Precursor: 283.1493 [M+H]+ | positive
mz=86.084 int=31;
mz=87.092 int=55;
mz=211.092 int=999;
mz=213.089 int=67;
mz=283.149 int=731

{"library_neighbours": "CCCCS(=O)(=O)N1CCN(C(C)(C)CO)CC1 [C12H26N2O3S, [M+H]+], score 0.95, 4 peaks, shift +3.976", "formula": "C11H23FN2O3S", "fragments": "211.092 C7H16FN2O2S+, 87.092 C4H11N2+, 86.084 C4H10N2+", "smiles": "CC(C)(CO)N1CCN(S(=O)(=O)CCCF)CC1", "name": "2-[4-(3-fluoropropanesulfonyl)piperazin-1-yl]-2-methylpropan-1-ol", "instrument": "Bruker timsTOF Pro 2", "collision_energy": "20 eV", "ccs": "162.6"}
